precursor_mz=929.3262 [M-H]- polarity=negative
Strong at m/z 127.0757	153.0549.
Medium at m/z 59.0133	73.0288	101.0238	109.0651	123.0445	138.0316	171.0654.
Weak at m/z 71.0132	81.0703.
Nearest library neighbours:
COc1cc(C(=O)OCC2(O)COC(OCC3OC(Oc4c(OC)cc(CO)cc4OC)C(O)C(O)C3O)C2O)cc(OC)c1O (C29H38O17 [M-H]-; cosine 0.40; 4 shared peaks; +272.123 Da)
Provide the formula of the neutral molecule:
C42H58O23
Identify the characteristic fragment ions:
59.0133 = acetate or sugar cross-ring ion
Classification:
Organic oxygen compounds > Organooxygen compounds
Which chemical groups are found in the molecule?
ester, alcohol, glycoside, benzene ring
Q: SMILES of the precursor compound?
CC(=O)OCC1OC(OC(CC(=O)OCc2ccc(OC3OC(CO)C(O)C(O)C3O)cc2)(CC(C)C)C(=O)OCc2ccc(OC3OC(CO)C(O)C(O)C3O)cc2)C(O)C(O)C1O
Chemical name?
Gymnoside III
Which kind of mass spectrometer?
Orbitrap ID-X
Collision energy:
60% (normalized)
